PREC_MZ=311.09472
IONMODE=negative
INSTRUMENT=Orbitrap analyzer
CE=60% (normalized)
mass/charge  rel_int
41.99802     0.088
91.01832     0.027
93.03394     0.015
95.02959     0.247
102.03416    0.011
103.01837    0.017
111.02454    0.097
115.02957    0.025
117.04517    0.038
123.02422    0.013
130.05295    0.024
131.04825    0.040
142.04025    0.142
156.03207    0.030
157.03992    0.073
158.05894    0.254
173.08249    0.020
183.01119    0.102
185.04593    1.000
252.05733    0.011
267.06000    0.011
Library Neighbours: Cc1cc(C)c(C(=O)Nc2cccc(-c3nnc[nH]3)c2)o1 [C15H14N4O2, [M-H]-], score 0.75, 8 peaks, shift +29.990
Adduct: [M-H]-
Formula: C16H13FN4O2
Fragments: 185.04593 C9H5N4O-; 158.05894 C8H6N4-; 95.02959 C6H4F-
Smiles: n1cnc(-c2cccc(NC(=O)c3cc(F)ccc3OC)c2)[nH]1
